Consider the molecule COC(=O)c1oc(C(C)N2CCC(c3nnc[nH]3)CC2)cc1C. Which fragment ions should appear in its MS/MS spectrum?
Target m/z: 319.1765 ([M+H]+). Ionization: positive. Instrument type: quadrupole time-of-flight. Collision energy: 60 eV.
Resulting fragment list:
big peaks (above 30% of base peak) | 77.0396 [C6H5+] 79.0557 [C6H7+] 107.0499 [C7H7O+]
mid-size peaks (5-30%) | 96.0569 [C4H6N3+] 110.0723 [C5H8N3+] 136.0874 [C7H10N3+] 139.0761 [C8H11O2+] 151.0983 [C7H11N4+] 153.1140 [C7H13N4+] 167.0712 [C9H11O3+]
small peaks (below 5%) | 82.0662 [C5H8N+] 124.0879 [C6H10N3+]
Collision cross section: 172.6
